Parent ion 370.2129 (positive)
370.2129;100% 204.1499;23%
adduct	[M+H]+
neutral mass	369.2052
formula	C21H27N3O3
class	Benzenoids > Benzene and substituted derivatives > Benzoic acids and derivatives
smiles	CCOC(=O)c1ccc(OCCC2CCN(c3ccc(C)nn3)CC2)cc1
name	Pirodavir
instrument	Orbitrap ID-X
collision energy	NCE 20
